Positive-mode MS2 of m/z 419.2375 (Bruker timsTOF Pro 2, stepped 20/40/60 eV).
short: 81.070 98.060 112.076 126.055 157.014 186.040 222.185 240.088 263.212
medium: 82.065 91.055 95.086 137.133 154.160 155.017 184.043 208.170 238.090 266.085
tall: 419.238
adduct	[M+H]+
formula	C23H34N2O3S
name	1,3,3-trimethyl-6-[1-(4-methylbenzenesulfonyl)piperidine-4-carbonyl]-6-azabicyclo[3.2.1]octane
smiles	CC12CC(CC(C)(C)C1)N(C(=O)C1CCN(S(=O)(=O)c3ccc(C)cc3)CC1)C2
